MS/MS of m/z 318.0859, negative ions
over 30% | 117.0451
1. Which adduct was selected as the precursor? [M-H]-
2. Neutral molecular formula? C16H12F3N3O
3. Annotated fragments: 117.0451 C7H5N2-
4. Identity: N-{[3-(TRIFLUOROMETHYL)PHENYL]METHYL}-1H-PYRROLO[2,3-B]PYRIDINE-3-CARBOXAMIDE
5. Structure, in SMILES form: O=C(NCc1cccc(C(F)(F)F)c1)c1c[nH]c2ncccc12
6. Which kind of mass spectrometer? Orbitrap ID-X
7. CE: NCE 60
